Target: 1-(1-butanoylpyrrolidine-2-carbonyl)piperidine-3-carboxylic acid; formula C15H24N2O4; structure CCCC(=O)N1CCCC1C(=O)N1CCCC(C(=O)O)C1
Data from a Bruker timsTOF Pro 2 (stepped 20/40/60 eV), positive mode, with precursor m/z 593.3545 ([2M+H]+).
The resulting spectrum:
- Major: 140.1073,168.1029,297.1812
- Moderate: 70.0648
CCS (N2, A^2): 228.0
